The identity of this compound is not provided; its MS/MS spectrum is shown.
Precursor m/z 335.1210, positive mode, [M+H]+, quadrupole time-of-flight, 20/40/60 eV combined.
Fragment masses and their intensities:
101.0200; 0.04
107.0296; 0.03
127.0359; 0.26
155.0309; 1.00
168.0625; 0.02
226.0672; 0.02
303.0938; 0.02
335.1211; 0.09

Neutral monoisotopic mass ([M+H]+): 335.1210 - 1.0073 = 334.1137 Da
formula_candidates=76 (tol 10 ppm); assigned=C17H16F2N2O3; error=+2.5 ppm; rdbe=10
Given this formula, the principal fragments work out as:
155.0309 C8H5F2O+, loss of C9H12N2O2
127.0359 C7H5F2+, loss of C10H12N2O3
107.0296 C7H4F+, loss of C10H13FN2O3
Substructures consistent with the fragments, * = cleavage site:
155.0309 *C(=O)c1cc(C)c(F)cc1F
127.0359 *c1cc(C)c(F)cc1F
Output: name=methyl 2-[1-(2,4-difluoro-5-methylphenyl)-N-(6-methylpyridin-2-yl)formamido]acetate; formula=C17H16F2N2O3; smiles=n1c(C)cccc1N(CC(=O)OC)C(=O)c1cc(C)c(F)cc1F
